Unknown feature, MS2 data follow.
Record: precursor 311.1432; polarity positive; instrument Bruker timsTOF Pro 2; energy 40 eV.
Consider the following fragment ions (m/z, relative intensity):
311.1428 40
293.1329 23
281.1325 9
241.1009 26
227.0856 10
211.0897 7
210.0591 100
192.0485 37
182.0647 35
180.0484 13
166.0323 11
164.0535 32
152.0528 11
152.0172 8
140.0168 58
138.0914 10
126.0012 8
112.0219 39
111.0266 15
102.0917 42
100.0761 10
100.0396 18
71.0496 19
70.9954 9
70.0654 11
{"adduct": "[M+H]+", "formula": "C15H22N2O3S", "smiles": "COC1CCN(C(=O)c2sc(C3CCCOC3)nc2C)C1"}
